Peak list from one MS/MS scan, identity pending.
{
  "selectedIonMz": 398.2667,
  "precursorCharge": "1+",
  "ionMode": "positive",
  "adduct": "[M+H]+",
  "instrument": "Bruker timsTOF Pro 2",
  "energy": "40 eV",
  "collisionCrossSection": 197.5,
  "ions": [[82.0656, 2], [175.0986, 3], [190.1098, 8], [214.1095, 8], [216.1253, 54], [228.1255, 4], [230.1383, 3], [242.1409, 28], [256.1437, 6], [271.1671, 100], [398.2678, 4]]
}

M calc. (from [M+H]+): 398.2667 - 1.0073 = 397.2594 Da
Formula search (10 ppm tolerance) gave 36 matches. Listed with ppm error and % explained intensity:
C21H31N7O +1.0 ppm, 100%
C19H36N5O2P -3.1 ppm, 92%
C20H41ClFNOS +3.2 ppm, 75%
C20H36ClN5O -3.6 ppm, 78%
C19H41FNO2PS +3.7 ppm, 96%
With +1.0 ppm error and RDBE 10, C21H31N7O fits the fragments better than the alternatives.
Interpretation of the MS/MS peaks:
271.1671 C14H19N6+, loss of C7H13NO
242.1409 C13H16N5+, loss of C8H16N2O
216.1253 C11H14N5+, loss of C10H18N2O
214.1095 C11H12N5+, loss of C10H20N2O
190.1098 C9H12N5+, loss of C12H20N2O
Rough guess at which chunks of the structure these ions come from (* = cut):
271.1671 *CN1CCN(c2cncc(-n3nc(C)cc3C)n2)CC1
242.1409 *CCN(CC*)c1cncc(-n2nc(C)cc2C)n1
190.1098 *N(*)c1cncc(-n2nc(C)cc2C)n1
Identified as N-cyclohexyl-2-{4-[6-(3,5-dimethyl-1H-pyrazol-1-yl)pyrazin-2-yl]piperazin-1-yl}acetamide (C21H31N7O); SMILES: Cc1cc(C)n(-c2cncc(N3CCN(CC(=O)NC4CCCCC4)CC3)n2)n1
Similar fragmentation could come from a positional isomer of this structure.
